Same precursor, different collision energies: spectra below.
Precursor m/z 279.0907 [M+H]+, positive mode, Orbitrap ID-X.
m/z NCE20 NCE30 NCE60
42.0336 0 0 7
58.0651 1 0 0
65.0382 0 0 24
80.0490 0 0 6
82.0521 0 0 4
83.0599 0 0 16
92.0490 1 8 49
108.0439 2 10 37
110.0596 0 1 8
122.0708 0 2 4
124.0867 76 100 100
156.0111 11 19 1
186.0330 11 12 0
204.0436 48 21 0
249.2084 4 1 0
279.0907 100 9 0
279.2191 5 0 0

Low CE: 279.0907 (C12H15N4O2S+) most intense. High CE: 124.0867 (C6H10N3+) most intense.
FORMULA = C12H14N4O2S
CLASS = Benzenoids > Benzene and substituted derivatives > Benzenesulfonamides
SMILES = Cc1cc(NS(=O)(=O)c2ccc(N)cc2)nc(C)n1
NAME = Sulfisomidine
